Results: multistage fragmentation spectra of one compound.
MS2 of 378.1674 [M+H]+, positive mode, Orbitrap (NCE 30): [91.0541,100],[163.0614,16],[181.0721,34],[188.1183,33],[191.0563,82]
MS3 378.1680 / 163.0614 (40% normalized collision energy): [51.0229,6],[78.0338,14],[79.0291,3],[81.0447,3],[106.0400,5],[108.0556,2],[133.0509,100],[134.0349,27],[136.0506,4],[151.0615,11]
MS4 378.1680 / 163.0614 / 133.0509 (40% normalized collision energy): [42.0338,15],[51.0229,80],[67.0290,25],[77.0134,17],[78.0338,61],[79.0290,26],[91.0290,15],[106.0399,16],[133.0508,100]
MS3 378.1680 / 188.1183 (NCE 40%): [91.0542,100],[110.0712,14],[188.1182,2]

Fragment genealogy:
C19H20N7O2+, minus C12H13N3O gives C7H7N4O+, minus CH2O gives C6H5N4+
C19H20N7O2+, minus C8H6N4O2 gives C11H14N3+
- Deduce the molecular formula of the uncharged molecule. C19H19N7O2
- 2D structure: Cc1cc(NC(=O)Cn2cnc3c(cnn3C)c2=O)n(Cc2ccccc2)n1
